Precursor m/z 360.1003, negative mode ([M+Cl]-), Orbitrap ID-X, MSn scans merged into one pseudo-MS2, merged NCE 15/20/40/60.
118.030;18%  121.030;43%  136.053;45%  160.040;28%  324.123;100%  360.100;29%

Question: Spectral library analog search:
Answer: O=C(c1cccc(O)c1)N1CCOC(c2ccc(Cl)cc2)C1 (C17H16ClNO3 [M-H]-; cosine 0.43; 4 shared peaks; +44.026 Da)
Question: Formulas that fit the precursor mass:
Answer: C19H19NO4 (-1.6 ppm), C13H20N5O3P (+1.6 ppm), C11H21ClFN5O3 (-2.5 ppm), C20H20FNS (+2.6 ppm); 23 CHNOPSFCl formulas within 5 ppm
Question: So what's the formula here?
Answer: C19H19NO4
Question: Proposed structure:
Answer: COc1ccc(CCNc2cc(=O)oc3ccccc23)cc1OC
